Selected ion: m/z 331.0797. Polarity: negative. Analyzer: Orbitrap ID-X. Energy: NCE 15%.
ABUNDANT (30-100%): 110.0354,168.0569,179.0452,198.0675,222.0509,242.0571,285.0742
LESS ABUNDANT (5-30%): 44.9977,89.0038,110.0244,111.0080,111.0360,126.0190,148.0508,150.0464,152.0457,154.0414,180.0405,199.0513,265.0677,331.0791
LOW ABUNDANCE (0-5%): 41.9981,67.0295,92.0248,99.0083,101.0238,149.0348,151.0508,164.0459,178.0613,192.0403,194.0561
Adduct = [M+HCOO]-
Formula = C9H11FN6O4
Smiles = [N-]=[N+]=NC1(CO)OC(n2ccc(N)nc2=O)C(F)C1O
Name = Azvudine
